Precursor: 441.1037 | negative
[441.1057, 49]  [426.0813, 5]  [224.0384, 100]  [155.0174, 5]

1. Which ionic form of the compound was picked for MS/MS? [M-H]-
2. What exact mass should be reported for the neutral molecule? 442.1111
3. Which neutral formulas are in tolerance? C21H19FN4O4S (-0.3 ppm), C30H19O2P (-2.9 ppm), C21H16F2N4O5 (+4.8 ppm); 155 CHNOPSFCl formulas within 5 ppm
4. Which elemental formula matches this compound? C21H19FN4O4S
5. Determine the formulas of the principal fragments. 426.0813 C20H15FN4O4S-, 224.0384 C10H10NO3S-, 155.0174 C7H7O2S-
6. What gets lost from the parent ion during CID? CH3 (a methyl radical) to 426.0813
7. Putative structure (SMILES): CC1(c2ccc(S(C)(=O)=O)cc2)NC(=O)N(Cc2ccn(-c3ccccc3F)n2)C1=O
8. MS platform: Orbitrap ID-X
9. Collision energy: NCE 20
